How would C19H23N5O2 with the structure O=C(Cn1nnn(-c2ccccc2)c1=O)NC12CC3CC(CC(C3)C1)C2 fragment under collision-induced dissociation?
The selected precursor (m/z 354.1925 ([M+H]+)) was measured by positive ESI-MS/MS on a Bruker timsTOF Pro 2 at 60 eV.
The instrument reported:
# abundant (over 30%)
93.0700, 135.1173
# less abundant (5 to 30%)
77.0383, 79.0542, 81.0698, 91.0542, 107.0857
# low abundance (up to 5%)
67.0541
